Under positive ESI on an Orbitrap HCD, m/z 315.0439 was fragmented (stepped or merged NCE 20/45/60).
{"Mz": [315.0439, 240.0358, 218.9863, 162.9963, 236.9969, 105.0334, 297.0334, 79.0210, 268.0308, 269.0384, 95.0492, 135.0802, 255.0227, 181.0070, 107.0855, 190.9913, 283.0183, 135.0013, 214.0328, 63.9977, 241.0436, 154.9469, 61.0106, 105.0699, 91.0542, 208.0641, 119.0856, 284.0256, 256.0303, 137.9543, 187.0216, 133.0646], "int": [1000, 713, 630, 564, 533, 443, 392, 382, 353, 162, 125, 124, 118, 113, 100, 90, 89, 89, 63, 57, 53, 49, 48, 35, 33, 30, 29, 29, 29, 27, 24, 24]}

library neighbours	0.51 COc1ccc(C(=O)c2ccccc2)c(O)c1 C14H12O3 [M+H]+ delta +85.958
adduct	[M+H]+
formula	C15H10N2O4S
neutral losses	C6H6 (benzene) to 236.9969
class	Organooxygen compounds / Carbonyl compounds
groups	carboxylic acid; ketone; benzene ring; pyridine; thiophene
smiles	Nc1c(C(=O)c2ccccc2)sc2[nH]c(=O)c(C(=O)O)cc12
